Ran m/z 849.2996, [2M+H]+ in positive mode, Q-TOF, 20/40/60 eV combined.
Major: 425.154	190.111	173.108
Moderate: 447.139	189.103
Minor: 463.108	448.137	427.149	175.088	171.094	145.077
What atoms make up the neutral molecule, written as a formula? C23H24N2O4S
What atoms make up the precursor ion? C46H49N4O8S2+
List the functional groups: amide, aniline nitrogen, sulfonamide, benzene ring
SMILES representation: CCOc1ccc(S(=O)(=O)N2CCCc3cccc(NC(C)=O)c32)c2ccccc12
